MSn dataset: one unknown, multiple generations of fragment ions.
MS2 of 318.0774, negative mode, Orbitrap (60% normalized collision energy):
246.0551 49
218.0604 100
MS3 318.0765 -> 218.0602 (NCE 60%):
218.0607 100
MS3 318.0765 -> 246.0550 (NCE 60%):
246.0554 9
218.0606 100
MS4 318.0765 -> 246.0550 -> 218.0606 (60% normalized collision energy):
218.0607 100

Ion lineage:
C19H12NO4- -(C4H4O3)-> C15H8NO-
C19H12NO4- -(C3H4O2)-> C16H8NO2- -(CO)-> C15H8NO-
- which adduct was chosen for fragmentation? [M-H]-
- Which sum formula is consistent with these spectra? C19H13NO4
- Identify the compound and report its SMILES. CCOC(=O)c1c2c3c(cccc3[nH]c1=O)C(=O)c1ccccc1-2
- Which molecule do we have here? NQDI-1
